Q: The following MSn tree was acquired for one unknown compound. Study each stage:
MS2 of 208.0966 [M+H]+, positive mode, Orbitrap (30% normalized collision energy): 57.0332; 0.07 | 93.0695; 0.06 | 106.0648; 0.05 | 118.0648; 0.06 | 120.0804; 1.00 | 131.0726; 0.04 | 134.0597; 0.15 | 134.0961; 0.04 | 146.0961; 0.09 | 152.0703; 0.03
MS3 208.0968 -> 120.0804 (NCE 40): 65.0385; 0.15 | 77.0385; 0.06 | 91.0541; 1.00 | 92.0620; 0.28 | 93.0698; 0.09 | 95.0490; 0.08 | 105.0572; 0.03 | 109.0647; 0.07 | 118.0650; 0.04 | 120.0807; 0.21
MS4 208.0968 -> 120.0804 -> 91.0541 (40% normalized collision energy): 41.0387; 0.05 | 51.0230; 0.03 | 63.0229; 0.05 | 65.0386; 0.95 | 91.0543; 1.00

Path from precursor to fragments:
C11H14NO3+ -(C3H4O3)-> C8H10N+ -(CH3N)-> C7H7+
{"formula": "C11H13NO3", "smiles": "Cc1cccc(N2CC(CO)OC2=O)c1", "name": "Toloxatone"}
